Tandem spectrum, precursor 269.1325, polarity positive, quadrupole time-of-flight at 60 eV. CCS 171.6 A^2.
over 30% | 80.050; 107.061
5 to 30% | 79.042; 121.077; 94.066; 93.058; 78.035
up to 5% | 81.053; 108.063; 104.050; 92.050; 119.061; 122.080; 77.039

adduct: [M+H]+
formula: C13H20N2O2S
smiles: CN(Cc1ccncc1)S(=O)(=O)CCC1CCC1
